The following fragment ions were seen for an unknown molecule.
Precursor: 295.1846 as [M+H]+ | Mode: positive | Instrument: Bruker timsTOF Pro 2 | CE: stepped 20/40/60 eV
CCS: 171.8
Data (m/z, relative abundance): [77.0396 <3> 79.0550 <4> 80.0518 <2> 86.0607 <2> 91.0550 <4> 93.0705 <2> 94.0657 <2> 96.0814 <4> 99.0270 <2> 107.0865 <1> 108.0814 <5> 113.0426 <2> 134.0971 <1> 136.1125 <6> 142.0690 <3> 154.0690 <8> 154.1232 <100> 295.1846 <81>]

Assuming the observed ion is [M+H]+, M is 295.1846 - 1.0073 = 294.1773 Da.
Neutral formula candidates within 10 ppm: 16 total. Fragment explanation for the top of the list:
C13H27FN2O2S -1.4 ppm, 75%
C16H26N2OS +2.5 ppm, 91%
C13H24F2N2O3 +6.2 ppm, 71%
C9H23FN8S +7.8 ppm, 22%
best_formula=C16H26N2OS ppm_error=+2.5 rdbe=5
So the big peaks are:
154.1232 C9H16NO+, loss of C7H11NS
154.0690 C8H12NS+, loss of C8H15NO
136.1125 C9H14N+, loss of C7H13NOS
108.0814 C7H10N+, loss of C9H17NOS
96.0814 C6H10N+, loss of C10H17NOS
Substructure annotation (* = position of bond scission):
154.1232 *CN1CCC(O)CC12CCC2
154.0690 *Cc1nc(C(C)(C)C)cs1
136.1125 *CN1CCC(*)CC12CCC2
Solution: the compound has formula C16H26N2OS and SMILES CC(C)(C)c1csc(CN2CCC(O)CC23CCC3)n1.
